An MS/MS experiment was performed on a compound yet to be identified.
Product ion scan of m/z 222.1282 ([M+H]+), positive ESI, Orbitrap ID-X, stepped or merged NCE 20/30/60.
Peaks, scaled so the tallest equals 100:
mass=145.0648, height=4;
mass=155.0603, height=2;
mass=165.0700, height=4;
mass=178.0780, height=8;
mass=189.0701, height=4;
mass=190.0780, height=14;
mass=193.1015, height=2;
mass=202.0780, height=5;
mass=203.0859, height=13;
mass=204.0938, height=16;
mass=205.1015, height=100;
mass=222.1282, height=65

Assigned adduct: [M+H]+. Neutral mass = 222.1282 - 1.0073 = 221.1209 Da.
Only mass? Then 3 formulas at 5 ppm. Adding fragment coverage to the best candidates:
C16H15N +2.1 ppm, 84%
C13H16FNO -3.0 ppm, 2%
C6H13F2N7 +4.0 ppm, 75%
Fragment-based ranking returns C16H15N; error = +2.1 ppm, RDBE = 10.
Proposed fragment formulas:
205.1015 C16H13+, loss of ammonia (H3N)
204.0938 C16H12+, loss of H4N
190.0780 C15H10+, loss of CH6N
189.0701 C15H9+, loss of CH7N
178.0780 C14H10+, loss of C2H6N
Structural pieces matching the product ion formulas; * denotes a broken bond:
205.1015 *C1Cc2ccccc2C(*)(C)c2ccccc21
204.0938 *C1Cc2ccccc2C(*)(C)c2ccccc21
What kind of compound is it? Dibenzocycloheptenes
Result: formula C16H15N, SMILES CC12NC(Cc3ccccc31)c1ccccc12
Without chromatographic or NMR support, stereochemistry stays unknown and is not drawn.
